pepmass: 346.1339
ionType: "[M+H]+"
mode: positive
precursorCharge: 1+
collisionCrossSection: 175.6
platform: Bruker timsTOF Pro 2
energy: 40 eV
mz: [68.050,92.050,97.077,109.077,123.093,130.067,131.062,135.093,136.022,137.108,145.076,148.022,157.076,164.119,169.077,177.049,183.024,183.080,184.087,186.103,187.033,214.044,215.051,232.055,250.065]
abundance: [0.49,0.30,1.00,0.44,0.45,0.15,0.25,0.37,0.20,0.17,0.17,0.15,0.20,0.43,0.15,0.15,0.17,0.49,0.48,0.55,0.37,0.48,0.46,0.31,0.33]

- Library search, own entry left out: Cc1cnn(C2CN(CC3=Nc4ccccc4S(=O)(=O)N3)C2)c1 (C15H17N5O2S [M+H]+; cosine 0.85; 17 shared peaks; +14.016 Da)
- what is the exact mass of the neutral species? 345.1259
- Possible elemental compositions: C16H19N5O2S (+2.0 ppm), C11H14F3N9O (-2.1 ppm), C16H16FN5O3 (+8.4 ppm); 67 CHNOPSFCl formulas within 10 ppm
- Chemical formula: C16H19N5O2S
- Top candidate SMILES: O=S1(=O)NC(CN2CC(n3nc(C)cc3C)C2)=Nc2ccccc21
- Identify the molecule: 3-{[3-(3,5-dimethyl-1H-pyrazol-1-yl)azetidin-1-yl]methyl}-2H-1lambda6,2,4-benzothiadiazine-1,1-dione
